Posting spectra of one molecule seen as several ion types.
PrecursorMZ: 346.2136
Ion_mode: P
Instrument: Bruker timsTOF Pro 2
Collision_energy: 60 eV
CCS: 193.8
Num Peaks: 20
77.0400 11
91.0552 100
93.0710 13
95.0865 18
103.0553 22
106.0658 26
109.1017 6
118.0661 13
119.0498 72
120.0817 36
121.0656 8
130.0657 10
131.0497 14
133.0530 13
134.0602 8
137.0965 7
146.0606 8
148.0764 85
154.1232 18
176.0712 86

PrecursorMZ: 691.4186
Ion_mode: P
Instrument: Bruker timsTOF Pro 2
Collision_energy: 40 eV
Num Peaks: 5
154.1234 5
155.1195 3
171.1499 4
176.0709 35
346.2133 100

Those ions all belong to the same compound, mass 345.2063 from 346.2136 as [M+H]+; 345.2057 from 691.4186 as [2M+H]+.
Molecular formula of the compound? C19H27N3O3
Label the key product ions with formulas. from the [2M+H]+ precursor, 346.2133 C19H28N3O3+; 176.0709 C10H10NO2+; 171.1499 C9H19N2O+; 155.1195 C8H15N2O+; 154.1234 C9H16NO+
2D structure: CC(NC(=O)CC1(CN)CCCCC1)c1ccc2c(c1)NC(=O)CO2
